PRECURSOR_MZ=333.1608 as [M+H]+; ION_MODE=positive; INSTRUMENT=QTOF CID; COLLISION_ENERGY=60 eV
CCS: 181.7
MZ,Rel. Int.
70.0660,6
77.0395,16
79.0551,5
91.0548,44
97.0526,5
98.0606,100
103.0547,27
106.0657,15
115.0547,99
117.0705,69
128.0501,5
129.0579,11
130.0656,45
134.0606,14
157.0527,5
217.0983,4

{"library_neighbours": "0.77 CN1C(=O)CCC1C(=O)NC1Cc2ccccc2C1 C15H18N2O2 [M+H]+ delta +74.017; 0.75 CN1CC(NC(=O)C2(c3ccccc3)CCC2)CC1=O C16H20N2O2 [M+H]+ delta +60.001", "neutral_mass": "332.1525", "formula": "C21H20N2O2", "fragments": "130.0656 C9H8N+, 117.0705 C9H9+, 115.0547 C9H7+, 106.0657 C7H8N+, 103.0547 C8H7+, 98.0606 C5H8NO+, 91.0548 C7H7+, 77.0395 C6H5+", "diagnostic_ions": "91.0548 = benzyl/tropylium; 77.0395 = phenyl", "rdbe": "13", "groups": "amide, benzene ring", "name": "N-(2,3-dihydro-1H-inden-2-yl)-2,4-dimethyl-N-phenyl-1,3-oxazole-5-carboxamide", "smiles": "Cc1nc(C)c(C(=O)N(c2ccccc2)C2Cc3ccccc3C2)o1"}
